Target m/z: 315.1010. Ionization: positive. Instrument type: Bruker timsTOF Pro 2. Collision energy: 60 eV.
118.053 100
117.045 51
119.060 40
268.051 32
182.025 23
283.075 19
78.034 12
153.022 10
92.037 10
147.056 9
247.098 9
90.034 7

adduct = [M+H]+
neutral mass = 314.0934
candidate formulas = C16H15ClN4O (+0.9 ppm), C10H19FN2O6S (-3.4 ppm), C13H18F4O2S (-8.4 ppm); 64 CHNOPSFCl formulas within 10 ppm
formula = C16H15ClN4O
precursor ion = C16H16ClN4O+
smiles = CN(C)c1ccc(Cl)cc1NC(=O)c1ccc2nccn2c1
